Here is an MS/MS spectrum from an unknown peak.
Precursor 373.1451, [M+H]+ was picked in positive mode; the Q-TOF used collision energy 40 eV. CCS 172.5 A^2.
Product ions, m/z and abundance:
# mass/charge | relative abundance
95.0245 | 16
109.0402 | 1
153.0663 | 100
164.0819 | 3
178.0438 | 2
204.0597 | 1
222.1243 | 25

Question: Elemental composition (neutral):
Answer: C17H20N6O2S
Question: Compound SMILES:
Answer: COCCn1cc(C(=O)N2CCN(c3ncnc4sccc34)CC2)cn1
